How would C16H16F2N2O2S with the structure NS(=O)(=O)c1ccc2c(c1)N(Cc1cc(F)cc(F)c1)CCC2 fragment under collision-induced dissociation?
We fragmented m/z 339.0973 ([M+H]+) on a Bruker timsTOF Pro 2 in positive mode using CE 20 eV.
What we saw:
339.0986, 36
259.1177, 42
258.1098, 10
212.0626, 100
211.0550, 9
196.0434, 2
132.0812, 15
127.0361, 6
Collision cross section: 175.6
